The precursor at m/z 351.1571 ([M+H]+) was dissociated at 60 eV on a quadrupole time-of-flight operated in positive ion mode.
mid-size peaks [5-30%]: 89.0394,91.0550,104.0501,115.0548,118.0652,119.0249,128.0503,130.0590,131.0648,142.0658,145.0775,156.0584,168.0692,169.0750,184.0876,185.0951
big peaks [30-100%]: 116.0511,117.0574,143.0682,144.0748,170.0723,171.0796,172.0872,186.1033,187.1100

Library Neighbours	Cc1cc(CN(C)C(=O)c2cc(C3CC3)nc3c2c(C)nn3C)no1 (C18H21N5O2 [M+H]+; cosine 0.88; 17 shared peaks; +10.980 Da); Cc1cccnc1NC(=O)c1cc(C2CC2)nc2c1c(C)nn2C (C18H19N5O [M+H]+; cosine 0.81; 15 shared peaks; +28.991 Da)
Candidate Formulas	C18H18N6O2 (+2.0 ppm), C14H23F5O4 (-5.2 ppm), C19H27O2PS (+8.2 ppm); 73 CHNOPSFCl formulas within 10 ppm
Formula	C18H18N6O2
Fragments	186.1033 C11H12N3+; 172.0872 C10H10N3+; 170.0723 C10H8N3+; 168.0692 C11H8N2+; 156.0584 C9H6N3+
Smiles	Cc1nn(C)c2nc(C3CC3)cc(C(=O)Nc3cccc(C(N)=O)n3)c12
